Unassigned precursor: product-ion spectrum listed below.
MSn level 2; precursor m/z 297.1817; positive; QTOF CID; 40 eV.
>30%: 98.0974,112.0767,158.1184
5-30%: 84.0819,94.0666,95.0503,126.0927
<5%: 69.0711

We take [M+H]+, so the intact neutral weighs 297.1817 - 1.0073 = 296.1744 Da.
With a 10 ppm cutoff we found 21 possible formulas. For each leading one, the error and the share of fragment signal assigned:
C15H24N2O4 +2.8 ppm, 100%
C13H21FN6O -5.6 ppm, 100%
C8H21FN8O3 +8.0 ppm, 98%
C10H22F2N6O2 -9.5 ppm, 98%
Candidate C15H24N2O4 preferred (+2.8 ppm, RDBE 5); candidates such as C13H21FN6O achieve the same coverage only with more heteroatom kinds.
Product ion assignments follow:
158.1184 C8H16NO2+, loss of C7H9NO2
126.0927 C7H12NO+, loss of C8H13NO3
112.0767 C6H10NO+, loss of C9H15NO3
98.0974 C6H12N+, loss of C9H13NO4
95.0503 C6H7O+, loss of C9H18N2O3
94.0666 C6H8N+, loss of C9H17NO4
84.0819 C5H10N+, loss of C10H15NO4; tetrahydropyridinium (piperidine type)
69.0711 C5H9+, loss of C10H16N2O4
Fragment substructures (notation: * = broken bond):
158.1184 *N1CCCC(C)(C(=O)OC)C1
112.0767 *C1CCCCC(=O)N1
98.0974 *N1CCCC(*)(C)C1
94.0666 *N1CCCC(*)(C)C1
Note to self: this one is COC(=O)C1(C)CCCN(C(=O)C2CCCCC(=O)N2)C1, C15H24N2O4.
